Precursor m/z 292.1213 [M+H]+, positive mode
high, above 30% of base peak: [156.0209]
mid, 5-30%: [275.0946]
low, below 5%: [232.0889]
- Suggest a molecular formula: C15H18ClN3O
- Assigned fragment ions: 275.0946 C15H16ClN2O+; 156.0209 C7H7ClNO+
- Deduced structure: CCn1cc(Cl)cc1C(=O)NCC(N)c1ccccc1
- Instrument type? Orbitrap ID-X
- CE: NCE 20
